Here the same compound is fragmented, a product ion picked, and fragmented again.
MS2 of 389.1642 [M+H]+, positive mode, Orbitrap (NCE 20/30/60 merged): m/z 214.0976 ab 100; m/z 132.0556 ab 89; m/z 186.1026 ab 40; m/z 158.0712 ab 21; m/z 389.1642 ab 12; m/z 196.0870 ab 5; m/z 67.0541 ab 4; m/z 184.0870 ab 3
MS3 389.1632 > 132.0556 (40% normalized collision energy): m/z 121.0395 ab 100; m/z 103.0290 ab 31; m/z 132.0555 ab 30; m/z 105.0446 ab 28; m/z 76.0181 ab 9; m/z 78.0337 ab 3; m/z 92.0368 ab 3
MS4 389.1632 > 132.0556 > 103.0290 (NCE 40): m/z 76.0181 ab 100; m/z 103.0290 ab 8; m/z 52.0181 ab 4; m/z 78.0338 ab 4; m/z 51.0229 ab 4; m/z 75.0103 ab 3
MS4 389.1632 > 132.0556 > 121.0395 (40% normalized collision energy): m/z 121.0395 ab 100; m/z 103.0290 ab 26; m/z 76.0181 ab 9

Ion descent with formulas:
C19H25N4O3S+ -(C12H19NO3S)-> C7H6N3+ -(CH3N)-> C6H3N2+
Top-ranked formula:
C19H24N4O3S
Assigned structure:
C1CC(C(=O)N(C2CC2)C2CCS(=O)(=O)C2)CCN1c1ccc(C#N)cn1
